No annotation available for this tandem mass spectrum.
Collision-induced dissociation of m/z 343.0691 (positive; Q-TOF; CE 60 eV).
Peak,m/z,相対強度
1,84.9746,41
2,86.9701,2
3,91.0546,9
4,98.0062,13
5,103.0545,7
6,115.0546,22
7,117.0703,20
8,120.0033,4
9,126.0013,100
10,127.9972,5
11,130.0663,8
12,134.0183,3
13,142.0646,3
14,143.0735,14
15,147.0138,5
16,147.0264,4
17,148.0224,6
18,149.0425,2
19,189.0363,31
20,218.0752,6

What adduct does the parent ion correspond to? [M+H]+
Exact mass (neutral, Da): 342.0609
Which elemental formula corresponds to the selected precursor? C16H15N4OS2+
For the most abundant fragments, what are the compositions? 126.0013 C5H4NOS+, 117.0703 C9H9+, 115.0546 C9H7+, 98.0062 C4H4NS+, 91.0546 C7H7+
Composition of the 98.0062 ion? C4H4NS+
The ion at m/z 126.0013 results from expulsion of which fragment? C11H11N3S
Elemental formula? C16H14N4OS2
What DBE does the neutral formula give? 12
Q: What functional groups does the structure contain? amide, benzene ring
Any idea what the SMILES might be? c1ccccc1C1(c2nnc(NC(=O)c3csnc3C)s2)CC1
